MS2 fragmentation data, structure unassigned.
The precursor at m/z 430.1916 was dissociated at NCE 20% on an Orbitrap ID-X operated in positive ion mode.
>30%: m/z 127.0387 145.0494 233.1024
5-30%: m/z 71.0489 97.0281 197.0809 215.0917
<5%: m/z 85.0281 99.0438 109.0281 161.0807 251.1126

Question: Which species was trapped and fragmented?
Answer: [M+NH4]+
Question: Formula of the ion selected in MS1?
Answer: C16H32NO12+
Question: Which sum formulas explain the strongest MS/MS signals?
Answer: 233.1024 C10H17O6+; 145.0494 C6H9O4+; 127.0387 C6H7O3+
Question: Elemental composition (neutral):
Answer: C16H28O12
Question: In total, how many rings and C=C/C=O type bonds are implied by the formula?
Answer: 3
Question: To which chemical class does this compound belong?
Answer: Carbohydrates and carbohydrate conjugates
Question: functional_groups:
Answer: ester, alcohol, glycoside
Question: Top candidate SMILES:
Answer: CC(C)C(=O)OC1C(O)C(CO)OC(OC2OC(CO)C(O)C(O)C2O)C1O
Question: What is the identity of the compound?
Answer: alpha-D-Glucopyranoside, alpha-D-glucopyranosyl, 3-(2-methylpropanoate)
